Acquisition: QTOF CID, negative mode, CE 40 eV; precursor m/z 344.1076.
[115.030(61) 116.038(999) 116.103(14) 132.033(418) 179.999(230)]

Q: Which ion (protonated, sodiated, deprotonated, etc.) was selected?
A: [M-H]-
Q: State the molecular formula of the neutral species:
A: C17H19N3O3S
Q: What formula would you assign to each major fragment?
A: 179.999 C7H4N2O2S-, 116.038 C7H4N2-, 115.030 C7H3N2-
Q: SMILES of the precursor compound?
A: CC(C)CN(c1cccc(O)c1)S(=O)(=O)c1c[nH]c2ncccc12
Q: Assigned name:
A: N-(3-hydroxyphenyl)-N-(2-methylpropyl)-1H-pyrrolo[2,3-b]pyridine-3-sulfonamide
